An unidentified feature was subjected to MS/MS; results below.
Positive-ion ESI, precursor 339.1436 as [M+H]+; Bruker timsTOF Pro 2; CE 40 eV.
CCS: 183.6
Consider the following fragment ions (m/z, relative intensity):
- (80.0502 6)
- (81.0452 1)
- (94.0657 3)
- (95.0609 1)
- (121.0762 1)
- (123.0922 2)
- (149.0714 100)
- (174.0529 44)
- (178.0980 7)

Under [M+H]+, neutral M equals 339.1436 - 1.0073 = 338.1363 Da.
Tolerance 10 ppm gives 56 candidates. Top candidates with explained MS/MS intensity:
C16H17F3N4O +2.6 ppm, 100%
C14H14N10O +3.3 ppm, 100%
C18H18N4O3 -4.6 ppm, 100%
Spectrum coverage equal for C16H17F3N4O and C14H14N10O. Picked C16H17F3N4O, +2.6 ppm, RDBE 9.
The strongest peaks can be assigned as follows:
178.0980 C9H12N3O+, loss of C7H6F3N
174.0529 C8H7F3N+, loss of C8H11N3O
149.0714 C8H9N2O+, loss of C8H9F3N2
94.0657 C6H8N+, loss of C10H10F3N3O
It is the C16H17F3N4O compound drawn as Cn1nc(C(=O)NCCc2cc(C(F)(F)F)ccn2)cc1C1CC1.
Positional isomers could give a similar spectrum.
